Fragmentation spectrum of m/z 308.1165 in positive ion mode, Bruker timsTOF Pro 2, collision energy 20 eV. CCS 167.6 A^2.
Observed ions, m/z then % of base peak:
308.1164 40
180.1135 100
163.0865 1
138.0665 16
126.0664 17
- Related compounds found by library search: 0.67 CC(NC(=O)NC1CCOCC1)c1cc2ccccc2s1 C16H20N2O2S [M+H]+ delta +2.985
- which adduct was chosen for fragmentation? [M+H]+
- If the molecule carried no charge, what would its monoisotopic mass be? 307.1088
- Neutral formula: C15H18ClN3O2
- Parent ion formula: C15H19ClN3O2+
- What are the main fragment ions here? 180.1135 C9H14N3O+, 138.0665 C6H8N3O+, 126.0664 C5H8N3O+
- Which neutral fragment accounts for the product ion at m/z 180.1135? C6H5ClO
- Substructures: benzene ring, aryl chloride
- Structure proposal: C(CC)(CNc1nccn(C)c1=O)Oc1ccccc1Cl
